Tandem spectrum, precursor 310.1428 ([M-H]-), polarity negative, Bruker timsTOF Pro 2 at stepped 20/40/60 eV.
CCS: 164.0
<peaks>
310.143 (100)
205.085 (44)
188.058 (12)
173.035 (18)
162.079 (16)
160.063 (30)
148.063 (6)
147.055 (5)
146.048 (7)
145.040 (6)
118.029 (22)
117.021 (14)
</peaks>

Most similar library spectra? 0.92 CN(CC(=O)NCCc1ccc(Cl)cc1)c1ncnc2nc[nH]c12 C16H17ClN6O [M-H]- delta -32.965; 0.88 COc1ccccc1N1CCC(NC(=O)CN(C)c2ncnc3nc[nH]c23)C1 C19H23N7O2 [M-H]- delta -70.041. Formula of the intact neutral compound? C15H17N7O. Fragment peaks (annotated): 205.085 C8H9N6O-, 188.058 C8H6N5O-, 173.035 C7H3N5O-, 162.079 C7H8N5-, 160.063 C7H6N5-, 148.063 C6H6N5-, 146.048 C6H4N5-, 117.021 C5HN4-. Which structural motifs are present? amide; pyridine; imidazole; pyrimidine. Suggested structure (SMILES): CN(CC(=O)NCCc1ccccn1)c1ncnc2nc[nH]c12.
